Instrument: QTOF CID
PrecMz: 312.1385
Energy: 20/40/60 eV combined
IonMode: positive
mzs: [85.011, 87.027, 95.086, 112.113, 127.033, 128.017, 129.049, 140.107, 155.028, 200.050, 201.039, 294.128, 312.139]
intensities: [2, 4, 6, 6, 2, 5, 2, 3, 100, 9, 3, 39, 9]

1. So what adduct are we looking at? [M+H]+
2. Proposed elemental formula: C14H21N3O3S
3. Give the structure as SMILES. Cc1nc(NC(=O)C(=O)NCC2(O)CCCCC2)sc1C
